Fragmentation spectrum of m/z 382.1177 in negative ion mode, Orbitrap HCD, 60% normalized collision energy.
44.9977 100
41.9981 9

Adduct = [M+HCOO]-
Formula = C16H20ClN3O3
Precursor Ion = C17H21ClN3O5-
Fragments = 41.9981 CNO-
Diagnostic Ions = 41.9981 = cyanate
Rdbe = 8
Smiles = CC1CCN(C(=O)c2cc(N3CCNC3=O)ccc2Cl)CC1O
